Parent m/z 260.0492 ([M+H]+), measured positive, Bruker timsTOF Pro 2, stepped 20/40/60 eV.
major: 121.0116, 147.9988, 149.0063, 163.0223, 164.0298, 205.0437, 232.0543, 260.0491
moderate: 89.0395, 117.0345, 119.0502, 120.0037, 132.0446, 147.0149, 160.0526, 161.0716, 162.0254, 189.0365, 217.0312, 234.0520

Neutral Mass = 259.0415
Precursor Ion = C12H10N3O2S+
Fragments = 232.0543 C11H10N3OS+; 89.0395 C7H5+
Formula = C12H9N3O2S
Groups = methoxy, benzene ring, thiazole
Smiles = COc1ccc(C=c2sc3ncnn3c2=O)cc1
